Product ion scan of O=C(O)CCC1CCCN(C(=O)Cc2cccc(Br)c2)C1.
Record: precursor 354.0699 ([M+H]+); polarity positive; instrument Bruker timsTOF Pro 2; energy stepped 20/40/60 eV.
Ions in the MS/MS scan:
strong (>30%): 96.082 [C6H10N+] 140.108 [C8H14NO+]
medium (5-30%): 158.119 [C8H16NO2+] 168.966 [C7H6Br+] 354.070 [C16H21BrNO3+]
weak (<5%): 90.047 [C7H6+]
CCS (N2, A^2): 169.9
